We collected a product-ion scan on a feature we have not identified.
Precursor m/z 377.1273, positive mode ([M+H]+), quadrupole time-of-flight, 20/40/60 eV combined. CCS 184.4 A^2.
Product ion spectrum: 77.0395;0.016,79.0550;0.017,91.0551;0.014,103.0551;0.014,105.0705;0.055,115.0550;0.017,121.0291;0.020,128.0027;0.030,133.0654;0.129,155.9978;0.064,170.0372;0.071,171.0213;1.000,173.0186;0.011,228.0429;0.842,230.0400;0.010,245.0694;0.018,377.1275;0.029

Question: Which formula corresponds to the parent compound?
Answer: C19H21ClN2O4
Question: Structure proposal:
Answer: OC1Cc2ccccc2C1NCc1cc(Cl)c(OCC(N)=O)c(OC)c1
